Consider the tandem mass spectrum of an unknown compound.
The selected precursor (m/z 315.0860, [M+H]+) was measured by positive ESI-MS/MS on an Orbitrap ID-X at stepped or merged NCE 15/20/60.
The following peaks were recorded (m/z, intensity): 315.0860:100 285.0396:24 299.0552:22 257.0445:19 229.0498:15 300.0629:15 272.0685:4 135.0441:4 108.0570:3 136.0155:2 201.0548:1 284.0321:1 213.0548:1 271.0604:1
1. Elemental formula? C17H14O6
2. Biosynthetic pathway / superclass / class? Shikimates and Phenylpropanoids / Flavonoids
3. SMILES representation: COc1ccc(-c2oc3cc(O)cc(O)c3c(=O)c2OC)cc1
4. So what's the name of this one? Ermanin
5. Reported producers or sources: Tanacetum microphyllum, Agnorhiza bolanderi, among others
